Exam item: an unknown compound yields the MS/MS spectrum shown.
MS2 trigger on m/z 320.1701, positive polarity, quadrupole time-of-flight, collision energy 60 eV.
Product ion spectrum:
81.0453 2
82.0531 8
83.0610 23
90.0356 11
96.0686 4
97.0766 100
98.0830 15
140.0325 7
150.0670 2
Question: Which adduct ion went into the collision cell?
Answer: [M+H]+
Question: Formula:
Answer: C13H20F3N5O
Question: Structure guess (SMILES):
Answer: CN(CC(F)(F)F)C(=O)N1CCN(C)C(c2nccn2C)C1
